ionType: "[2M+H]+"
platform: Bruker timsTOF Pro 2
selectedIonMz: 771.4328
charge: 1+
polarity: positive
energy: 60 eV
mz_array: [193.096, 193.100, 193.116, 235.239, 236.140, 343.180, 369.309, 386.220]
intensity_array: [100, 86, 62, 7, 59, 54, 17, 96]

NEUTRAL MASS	385.2114
FORMULA	C20H27N5O3
FRAGMENTS	386.220 C20H28N5O3+, 236.140 C12H18N3O2+, 193.096 C10H13N2O2+
SMILES	COc1ccc(N2CCN(C(=O)c3nn(C)c4c3CC(C)OC4C)CC2)nc1
